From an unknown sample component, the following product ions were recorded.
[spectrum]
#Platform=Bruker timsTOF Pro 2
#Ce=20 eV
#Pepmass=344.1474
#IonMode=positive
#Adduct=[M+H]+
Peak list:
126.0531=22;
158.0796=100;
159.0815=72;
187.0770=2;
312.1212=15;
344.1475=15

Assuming [M+H]+, what neutral mass results? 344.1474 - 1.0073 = 343.1401 Da.
Formula: C17H20F3NO3, +1.7 ppm, RDBE 7 (one of 54 candidates at 10 ppm).
Peak-by-peak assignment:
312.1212 C16H17F3NO2+, loss of methanol (CH4O)
158.0796 C5H11F3NO+, loss of C12H10O2
126.0531 C4H7F3N+, loss of C13H14O3
Structural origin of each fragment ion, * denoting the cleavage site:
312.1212 *CC(C)(NC(=O)Cc1coc2cc(C)c(C)cc12)C(F)(F)F
158.0796 *NC(C)(COC)C(F)(F)F
126.0531 *CC(C)(N*)C(F)(F)F
Here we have 2-(5,6-dimethyl-1-benzofuran-3-yl)-N-(1,1,1-trifluoro-3-methoxy-2-methylpropan-2-yl)acetamide, C17H20F3NO3, whose SMILES is COCC(C)(NC(=O)Cc1coc2cc(C)c(C)cc12)C(F)(F)F.
